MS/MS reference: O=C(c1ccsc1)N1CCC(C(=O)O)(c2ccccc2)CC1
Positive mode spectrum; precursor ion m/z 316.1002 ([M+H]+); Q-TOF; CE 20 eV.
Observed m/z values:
MAJOR (over 30%):
110.991 [C5H3OS+] 160.113 [C11H14N+] 270.095 [C16H16NOS+] 316.101 [C17H18NO3S+]
MINOR (up to 5%):
140.018 [C6H6NOS+] 188.107 [C12H14NO+]
